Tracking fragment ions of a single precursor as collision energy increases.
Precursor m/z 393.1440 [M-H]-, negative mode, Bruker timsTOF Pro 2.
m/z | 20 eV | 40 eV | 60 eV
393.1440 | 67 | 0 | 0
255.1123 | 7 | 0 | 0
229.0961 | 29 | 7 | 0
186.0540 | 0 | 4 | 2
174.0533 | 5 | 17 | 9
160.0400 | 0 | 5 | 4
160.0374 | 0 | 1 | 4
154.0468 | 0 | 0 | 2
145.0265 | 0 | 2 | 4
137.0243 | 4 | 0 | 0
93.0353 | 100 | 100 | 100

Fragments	229.0961 C11H12F3N2-, 174.0533 C8H7F3N-
Formula	C20H21F3N2O3
Smiles	O=C(O)c1ccccc1OCCN1CCN(c2cccc(C(F)(F)F)c2)CC1
